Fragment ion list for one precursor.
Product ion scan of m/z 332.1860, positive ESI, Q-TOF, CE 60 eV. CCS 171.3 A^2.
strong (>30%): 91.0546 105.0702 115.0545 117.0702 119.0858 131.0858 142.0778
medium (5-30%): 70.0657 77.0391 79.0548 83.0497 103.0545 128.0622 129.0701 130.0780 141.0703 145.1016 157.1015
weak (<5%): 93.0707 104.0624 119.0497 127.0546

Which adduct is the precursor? [M+H]+. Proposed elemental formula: C19H25NO4. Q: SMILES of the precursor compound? Cc1ccccc1C1(C(=O)N2CCCC2CC(=O)O)CCOCC1.
